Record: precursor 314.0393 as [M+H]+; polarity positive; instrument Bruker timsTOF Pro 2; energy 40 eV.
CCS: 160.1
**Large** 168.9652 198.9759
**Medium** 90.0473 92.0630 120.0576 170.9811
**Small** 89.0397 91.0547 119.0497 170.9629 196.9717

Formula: C13H16BrNO3
Smiles: COc1ccc(Br)cc1CN1CCCC1C(=O)O
Name: (2R)-1-[(5-bromo-2-methoxyphenyl)methyl]pyrrolidine-2-carboxylic acid
